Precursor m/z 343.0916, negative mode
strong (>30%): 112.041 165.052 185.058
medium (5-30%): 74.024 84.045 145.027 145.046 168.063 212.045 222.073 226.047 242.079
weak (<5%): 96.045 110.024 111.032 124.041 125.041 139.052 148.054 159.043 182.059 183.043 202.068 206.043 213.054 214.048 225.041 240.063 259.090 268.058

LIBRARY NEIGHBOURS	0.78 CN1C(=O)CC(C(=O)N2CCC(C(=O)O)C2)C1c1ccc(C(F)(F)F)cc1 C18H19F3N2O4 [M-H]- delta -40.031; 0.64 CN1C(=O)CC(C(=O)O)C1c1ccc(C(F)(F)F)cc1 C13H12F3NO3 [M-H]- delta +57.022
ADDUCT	[M-H]-
FORMULA	C15H15F3N2O4
PRECURSOR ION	C15H14F3N2O4-
DIAGNOSTIC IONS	74.024 = glycinate
GROUPS	carboxylic acid; amide; lactam; benzene ring; trifluoromethyl
SMILES	CN1C(=O)CC(C(=O)NCC(=O)O)C1c1ccc(C(F)(F)F)cc1
INSTRUMENT	Bruker timsTOF Pro 2
COLLISION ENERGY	40 eV
CCS	180.2
